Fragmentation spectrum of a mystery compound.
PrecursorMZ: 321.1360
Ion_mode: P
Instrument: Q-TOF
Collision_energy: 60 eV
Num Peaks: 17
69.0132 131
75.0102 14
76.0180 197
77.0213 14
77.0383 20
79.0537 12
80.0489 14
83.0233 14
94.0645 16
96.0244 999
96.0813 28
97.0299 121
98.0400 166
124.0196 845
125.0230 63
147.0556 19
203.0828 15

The [M+H]+ assignment implies a neutral mass of 321.1360 - 1.0073 = 320.1287 Da.
Only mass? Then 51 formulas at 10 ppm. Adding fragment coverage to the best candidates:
C15H17FN4O3 +0.8 ppm, 100%
C12H18F2N4O4 -2.8 ppm, 99%
C9H18FN8O2P +4.0 ppm, 100%
C13H22FN2O4P -4.4 ppm, 99%
C15H20N4O2S -6.2 ppm, 95%
Tie-break: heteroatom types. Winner C15H17FN4O3 (+0.8 ppm, RDBE 9); runner-up C9H18FN8O2P needs more element kinds.
Top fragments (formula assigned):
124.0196 C6H3FNO+, loss of C9H15N3O2
98.0400 C5H5FN+, loss of C10H13N3O3
96.0244 C5H3FN+, loss of C10H15N3O3
76.0180 C5H2N+, loss of C10H16FN3O3
What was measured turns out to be c1(CC2(O)CCCN(C(=O)c3ccncc3F)C2)nc(C)no1, i.e. C15H17FN4O3.
